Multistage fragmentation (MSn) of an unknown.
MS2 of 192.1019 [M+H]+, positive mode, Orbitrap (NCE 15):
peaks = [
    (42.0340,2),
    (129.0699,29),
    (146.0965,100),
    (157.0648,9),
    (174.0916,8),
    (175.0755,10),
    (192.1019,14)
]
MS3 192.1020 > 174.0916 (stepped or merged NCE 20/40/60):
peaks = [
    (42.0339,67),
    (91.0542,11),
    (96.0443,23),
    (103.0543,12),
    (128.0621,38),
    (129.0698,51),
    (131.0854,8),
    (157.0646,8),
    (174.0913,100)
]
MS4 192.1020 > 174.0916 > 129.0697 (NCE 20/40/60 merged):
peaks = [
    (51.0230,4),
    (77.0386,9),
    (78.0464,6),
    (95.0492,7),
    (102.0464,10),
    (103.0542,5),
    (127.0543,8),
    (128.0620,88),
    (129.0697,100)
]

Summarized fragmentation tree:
C11H14NO2+ -(H2O)-> C11H12NO+ -(CH3NO)-> C10H9+
{"formula": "C11H13NO2", "smiles": "NC1(C(=O)O)CC(c2ccccc2)C1"}
